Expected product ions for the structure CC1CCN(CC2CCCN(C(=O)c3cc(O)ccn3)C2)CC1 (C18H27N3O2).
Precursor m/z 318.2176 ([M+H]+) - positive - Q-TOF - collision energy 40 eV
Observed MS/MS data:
large, over 30%: 112.113 [C7H14N+]; 219.113 [C12H15N2O2+]; 94.029 [C5H4NO+]
medium, 5 to 30%: 122.024 [C6H4NO2+]; 318.218 [C18H28N3O2+]; 151.051 [C7H7N2O2+]; 165.067 [C8H9N2O2+]; 98.097 [C6H12N+]
Ion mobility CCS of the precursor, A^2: 176.8
